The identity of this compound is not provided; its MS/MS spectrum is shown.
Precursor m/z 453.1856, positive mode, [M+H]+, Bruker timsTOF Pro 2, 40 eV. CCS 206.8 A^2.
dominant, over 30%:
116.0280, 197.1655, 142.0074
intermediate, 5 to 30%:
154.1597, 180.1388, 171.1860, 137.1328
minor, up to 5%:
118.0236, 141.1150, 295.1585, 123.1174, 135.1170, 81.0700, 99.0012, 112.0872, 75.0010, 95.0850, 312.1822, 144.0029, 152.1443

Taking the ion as [M+H]+, the neutral mass is 453.1856 - 1.0073 = 452.1783 Da.
Filtering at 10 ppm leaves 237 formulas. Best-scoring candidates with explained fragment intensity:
C11H25F4N10O3P -0.4 ppm, 99%
C15H29FN8O3S2 -1.1 ppm, 100%
C21H27F2N4O3P -1.2 ppm, 99%
C18H28N8O2S2 +1.5 ppm, 100%
Fragment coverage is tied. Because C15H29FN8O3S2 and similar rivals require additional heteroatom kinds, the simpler C18H28N8O2S2 is chosen (+1.5 ppm; RDBE 9).
Fragment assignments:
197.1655 C11H21N2O+, loss of C7H8N6OS2
180.1388 C11H18NO+, loss of C7H11N7OS2
171.1860 C10H23N2+, loss of C8H6N6O2S2
154.1597 C10H20N+, loss of C8H9N7O2S2
142.0074 C4H4N3OS+, loss of C14H25N5OS
137.1328 C10H17+, loss of C8H12N8O2S2
116.0280 C3H6N3S+, loss of C15H23N5O2S
Fragment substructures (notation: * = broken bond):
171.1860 *NCC1(C)CC(N*)CC(C)(C)C1
137.1328 *CC1(C)CC(*)CC(C)(C)C1
What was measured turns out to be O=C(Nc1nnc(C)s1)NC1CC(C)(C)CC(C)(CNC(=O)Nc2nnc(C)s2)C1, i.e. C18H28N8O2S2.
